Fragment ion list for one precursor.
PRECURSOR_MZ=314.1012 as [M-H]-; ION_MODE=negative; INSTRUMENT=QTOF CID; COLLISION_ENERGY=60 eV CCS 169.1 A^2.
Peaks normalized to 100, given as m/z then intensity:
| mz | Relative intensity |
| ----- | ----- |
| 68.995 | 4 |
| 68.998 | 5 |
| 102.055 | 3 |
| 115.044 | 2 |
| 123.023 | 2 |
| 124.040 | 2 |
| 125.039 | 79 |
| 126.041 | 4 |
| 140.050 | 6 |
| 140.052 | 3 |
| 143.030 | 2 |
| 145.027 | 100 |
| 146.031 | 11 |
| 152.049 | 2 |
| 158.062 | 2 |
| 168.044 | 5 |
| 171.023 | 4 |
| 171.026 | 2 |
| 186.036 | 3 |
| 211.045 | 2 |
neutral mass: 315.1082
formula: C15H16F3NO3
groups: carboxylic acid; amide; benzene ring; trifluoromethyl
name: 4-({2-[2-(trifluoromethyl)phenyl]cyclopropyl}formamido)butanoic acid
smiles: O=C(O)CCCNC(=O)C1CC1c1ccccc1C(F)(F)F
